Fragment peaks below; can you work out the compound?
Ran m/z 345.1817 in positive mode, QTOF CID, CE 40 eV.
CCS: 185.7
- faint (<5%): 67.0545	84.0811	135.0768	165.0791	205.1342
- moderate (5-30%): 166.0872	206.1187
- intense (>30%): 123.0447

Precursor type [M+H]+; M(neutral) = 345.1817 - 1.0073 = 344.1744 Da.
Entry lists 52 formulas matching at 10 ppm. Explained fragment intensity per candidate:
C16H25FN2O5 -0.9 ppm, 100%
C19H24N2O4 +2.4 ppm, 100%
C13H25N6O3P +5.4 ppm, 100%
Result: C19H24N2O4 (+2.4 ppm, RDBE 9). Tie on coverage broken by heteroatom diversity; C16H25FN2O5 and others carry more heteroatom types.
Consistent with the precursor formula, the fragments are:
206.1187 C12H16NO2+, loss of C7H9NO2
205.1342 C12H17N2O+, loss of C7H8O3
166.0872 C9H12NO2+, loss of C10H13NO2
165.0791 C9H11NO2+, loss of C10H14NO2
123.0447 C7H7O2+, loss of C12H18N2O2
Final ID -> Cc1cc(C)c(C(=O)NCCN(C(=O)c2oc(C)cc2C)C2CC2)o1 | C19H24N2O4
